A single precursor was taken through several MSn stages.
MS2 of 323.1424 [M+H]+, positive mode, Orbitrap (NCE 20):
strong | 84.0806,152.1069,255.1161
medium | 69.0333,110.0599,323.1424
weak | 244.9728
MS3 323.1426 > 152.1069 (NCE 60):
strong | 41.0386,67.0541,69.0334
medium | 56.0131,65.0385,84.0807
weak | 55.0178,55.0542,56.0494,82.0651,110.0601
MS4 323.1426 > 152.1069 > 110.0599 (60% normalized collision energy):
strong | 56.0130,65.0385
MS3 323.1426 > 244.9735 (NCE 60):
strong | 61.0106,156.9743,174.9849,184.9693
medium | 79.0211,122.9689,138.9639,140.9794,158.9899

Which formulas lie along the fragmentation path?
C16H23N2O3S+ -(C7H9NO2S)-> C9H14NO+ -(C3H6)-> C6H8NO+
formula	C16H22N2O3S
smiles	O=S(=O)(NC1CCN(C(=O)C2CC2)CC1)c1ccccc1C
